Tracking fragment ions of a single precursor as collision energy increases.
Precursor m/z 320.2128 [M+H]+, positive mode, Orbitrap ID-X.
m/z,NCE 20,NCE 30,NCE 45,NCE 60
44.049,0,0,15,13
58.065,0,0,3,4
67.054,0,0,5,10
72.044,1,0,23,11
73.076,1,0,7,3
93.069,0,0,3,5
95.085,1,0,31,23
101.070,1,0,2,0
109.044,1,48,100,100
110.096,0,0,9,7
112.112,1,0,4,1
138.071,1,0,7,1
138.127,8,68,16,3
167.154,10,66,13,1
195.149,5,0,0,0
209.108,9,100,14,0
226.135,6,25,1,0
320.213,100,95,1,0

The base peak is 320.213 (C18H27FN3O+) when the collision energy is low and 109.044 (C7H6F+) when it is high.
Question: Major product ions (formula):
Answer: 226.135 C11H17FN3O+; 209.108 C11H14FN2O+; 167.154 C10H19N2+; 138.127 C9H16N+; 109.044 C7H6F+; 95.085 C7H11+; 72.044 C3H6NO+; 67.054 C5H7+
Question: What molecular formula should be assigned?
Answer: C18H26FN3O
Question: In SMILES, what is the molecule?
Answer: C1CCCCC12CNCCN2CC(=O)NCc1ccc(F)cc1
